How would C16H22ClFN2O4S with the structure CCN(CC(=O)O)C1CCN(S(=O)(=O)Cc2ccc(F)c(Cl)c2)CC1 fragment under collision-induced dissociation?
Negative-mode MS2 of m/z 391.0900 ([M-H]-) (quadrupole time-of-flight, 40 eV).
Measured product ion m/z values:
79.957 6 O3S-, 91.980 3 CH2NO2S-, 128.991 2 C6H3ClF-, 156.103 2 C8H14NO2-, 172.983 2, 185.129 100 C9H17N2O2-, 185.988 9, 221.980 8 C7H6ClFNO2S-, 311.133 6
